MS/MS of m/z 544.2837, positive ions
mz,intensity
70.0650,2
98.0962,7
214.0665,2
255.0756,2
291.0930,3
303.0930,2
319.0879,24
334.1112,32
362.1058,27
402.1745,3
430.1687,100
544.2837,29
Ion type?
[M+H]+
Neutral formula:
C27H35F2N7O3
Structure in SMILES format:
FC1(F)CN(C2CCCC2)c2nc(Nc3ccc(C(=O)NC4CCN(C)CC4)cc3OC)ncc2N(C)C1=O
Which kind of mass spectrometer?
Orbitrap ID-X
CE:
merged NCE 20/30/60
